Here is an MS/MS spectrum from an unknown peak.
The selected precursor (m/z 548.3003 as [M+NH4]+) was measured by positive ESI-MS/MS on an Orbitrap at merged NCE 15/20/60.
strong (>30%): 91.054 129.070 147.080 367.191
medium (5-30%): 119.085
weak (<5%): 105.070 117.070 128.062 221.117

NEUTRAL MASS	530.2668
DIAGNOSTIC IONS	91.054 = benzyl/tropylium
FORMULA	C33H38O6
CLASS	Lipids and lipid-like molecules > Glycerolipids > Triradylcglycerols
SMILES	O=C(CCCc1ccccc1)OCC(COC(=O)CCCc1ccccc1)OC(=O)CCCc1ccccc1
NAME	Glycerol phenylbutyrate
